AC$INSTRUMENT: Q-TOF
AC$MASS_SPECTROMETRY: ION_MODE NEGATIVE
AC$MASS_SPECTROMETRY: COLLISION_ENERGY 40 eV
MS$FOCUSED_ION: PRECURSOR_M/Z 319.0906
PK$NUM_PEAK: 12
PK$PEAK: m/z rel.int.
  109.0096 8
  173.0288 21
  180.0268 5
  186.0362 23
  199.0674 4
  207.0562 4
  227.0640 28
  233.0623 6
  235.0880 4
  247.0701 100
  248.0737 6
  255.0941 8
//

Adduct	[M-H]-
Formula	C16H14F2N2O3
Groups	carboxylic acid; phenol; benzene ring; pyrimidine; aryl fluoride
Smiles	CC(C)c1nc(C=Cc2c(F)ccc(O)c2F)ncc1C(=O)O
Name	2-[2-(2,6-difluoro-3-hydroxyphenyl)ethenyl]-4-(propan-2-yl)pyrimidine-5-carboxylic acid
